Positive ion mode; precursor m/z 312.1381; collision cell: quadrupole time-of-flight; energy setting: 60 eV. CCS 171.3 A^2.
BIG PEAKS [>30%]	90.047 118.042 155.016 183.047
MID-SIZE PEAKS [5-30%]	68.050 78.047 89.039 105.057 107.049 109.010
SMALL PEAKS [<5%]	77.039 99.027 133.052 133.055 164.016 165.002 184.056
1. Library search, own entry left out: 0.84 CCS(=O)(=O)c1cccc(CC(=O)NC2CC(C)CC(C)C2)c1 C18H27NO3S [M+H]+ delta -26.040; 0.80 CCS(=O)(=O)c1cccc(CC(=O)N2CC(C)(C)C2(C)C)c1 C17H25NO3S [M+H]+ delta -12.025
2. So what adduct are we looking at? [M+NH4]+
3. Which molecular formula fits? C14H18N2O3S
4. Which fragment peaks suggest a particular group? 77.039 = phenyl
5. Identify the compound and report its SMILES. O=C(Cc1cccc(S(=O)(=O)CC)c1)NC(C)CC#N
6. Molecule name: N-(1-cyanopropan-2-yl)-2-[3-(ethanesulfonyl)phenyl]acetamide
